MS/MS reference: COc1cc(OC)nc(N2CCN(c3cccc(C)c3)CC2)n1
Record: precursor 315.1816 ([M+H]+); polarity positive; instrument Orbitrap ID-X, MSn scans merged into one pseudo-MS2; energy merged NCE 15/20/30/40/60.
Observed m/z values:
30-100%: [182.092 [C8H12N3O2+] 315.181 [C17H23N4O2+]]
5-30%: [83.060 [C4H7N2+] 109.063 [C5H7N3+] 119.072 [C8H9N+] 134.096 [C9H12N+] 139.074 [C6H9N3O+] 167.069 [C7H9N3O2+]]
0-5%: [118.065 [C8H8N+] 124.050 [C5H6N3O+] 137.058 [C6H7N3O+] 166.061 [C7H8N3O2+]]
